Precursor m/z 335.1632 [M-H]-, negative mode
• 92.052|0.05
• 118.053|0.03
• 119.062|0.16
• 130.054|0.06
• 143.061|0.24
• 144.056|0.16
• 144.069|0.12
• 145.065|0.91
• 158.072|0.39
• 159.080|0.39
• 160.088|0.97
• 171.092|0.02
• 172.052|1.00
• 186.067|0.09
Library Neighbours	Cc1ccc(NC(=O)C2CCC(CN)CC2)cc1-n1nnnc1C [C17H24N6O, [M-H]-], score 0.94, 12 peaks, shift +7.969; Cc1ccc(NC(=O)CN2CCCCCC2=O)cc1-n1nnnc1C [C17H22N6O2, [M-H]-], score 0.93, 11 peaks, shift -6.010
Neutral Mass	336.1699
Formula	C18H20N6O
Fragments	159.080 C11H11O-; 158.072 C9H8N3-; 145.065 C10H9O-; 144.069 C9H8N2-; 144.056 C8H6N3-; 143.061 C9H7N2-; 92.052 C6H6N-
Smiles	Cc1ccc(NC(=O)CCCc2ccccn2)cc1-n1nnnc1C
Name	N-[4-methyl-3-(5-methyl-1H-1,2,3,4-tetrazol-1-yl)phenyl]-4-(pyridin-2-yl)butanamide
Instrument	Bruker timsTOF Pro 2
Collision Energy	60 eV
Ccs	186.8
